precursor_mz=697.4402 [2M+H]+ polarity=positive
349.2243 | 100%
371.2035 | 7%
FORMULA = C18H28N4O3
FRAGMENTS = 349.2243 C18H29N4O3+
INSTRUMENT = Bruker timsTOF Pro 2
COLLISION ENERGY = 20 eV
CCS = 261.0
